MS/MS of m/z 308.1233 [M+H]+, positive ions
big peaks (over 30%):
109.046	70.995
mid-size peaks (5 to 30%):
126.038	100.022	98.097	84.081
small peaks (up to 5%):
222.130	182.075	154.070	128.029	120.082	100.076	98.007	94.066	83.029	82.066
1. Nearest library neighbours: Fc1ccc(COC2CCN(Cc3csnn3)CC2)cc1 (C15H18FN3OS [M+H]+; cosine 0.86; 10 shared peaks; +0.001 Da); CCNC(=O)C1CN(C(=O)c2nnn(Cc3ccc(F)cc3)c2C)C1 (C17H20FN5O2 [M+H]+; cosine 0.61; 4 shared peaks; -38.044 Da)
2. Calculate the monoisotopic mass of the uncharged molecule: 307.1155
3. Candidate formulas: C15H18FN3OS (+1.8 ppm), C15H13N7O (-7.0 ppm), C15H15F2N3O2 (+9.1 ppm); 36 CHNOPSFCl formulas within 10 ppm
4. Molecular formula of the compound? C15H18FN3OS
5. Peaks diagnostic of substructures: 109.046 = fluorobenzyl, 84.081 = tetrahydropyridinium (piperidine type)
6. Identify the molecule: 4-[(2-fluorophenyl)methoxy]-1-[(1,2,3-thiadiazol-4-yl)methyl]piperidine
7. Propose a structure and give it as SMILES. Fc1ccccc1COC1CCN(Cc2csnn2)CC1
8. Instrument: Bruker timsTOF Pro 2
9. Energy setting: 40 eV
10. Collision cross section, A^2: 165.6
